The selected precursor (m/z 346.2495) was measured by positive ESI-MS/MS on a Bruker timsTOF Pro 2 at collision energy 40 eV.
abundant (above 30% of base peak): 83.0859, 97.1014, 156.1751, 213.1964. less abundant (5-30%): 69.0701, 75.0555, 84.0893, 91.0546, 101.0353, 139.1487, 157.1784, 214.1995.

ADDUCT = [M+H]+
NEUTRAL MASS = 345.2416
PRECURSOR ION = C20H32N3O2+
FRAGMENTS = 213.1964 C12H25N2O+, 156.1751 C10H22N+, 97.1014 C7H13+, 83.0859 C6H11+, 75.0555 C2H7N2O+
DIAGNOSTIC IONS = 91.0546 = benzyl/tropylium
FORMULA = C20H31N3O2
RDBE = 7
GROUPS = amide, urea, benzene ring
SMILES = CC(C)CC1(CNC(=O)CNC(=O)NCc2ccccc2)CCCC1
